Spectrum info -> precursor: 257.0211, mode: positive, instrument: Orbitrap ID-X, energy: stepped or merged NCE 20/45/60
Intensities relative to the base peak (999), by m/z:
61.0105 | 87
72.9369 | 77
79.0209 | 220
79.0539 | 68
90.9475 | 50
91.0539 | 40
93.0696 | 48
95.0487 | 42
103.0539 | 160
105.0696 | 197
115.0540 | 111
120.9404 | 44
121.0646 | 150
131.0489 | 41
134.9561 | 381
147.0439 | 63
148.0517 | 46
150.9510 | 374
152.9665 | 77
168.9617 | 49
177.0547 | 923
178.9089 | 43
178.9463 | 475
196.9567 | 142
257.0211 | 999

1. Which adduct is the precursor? [M+H]+
2. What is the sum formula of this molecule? C10H9O6P
3. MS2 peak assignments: 177.0547 C10H9O3+, 148.0517 C9H8O2+, 147.0439 C9H7O2+, 115.0540 C9H7+, 103.0539 C8H7+
4. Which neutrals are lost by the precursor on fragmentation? HO3P (metaphosphoric acid) to 177.0547
5. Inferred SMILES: Cc1cc(=O)oc2cc(OP(=O)(O)O)ccc12
6. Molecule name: 4-Methylumbelliferyl phosphate
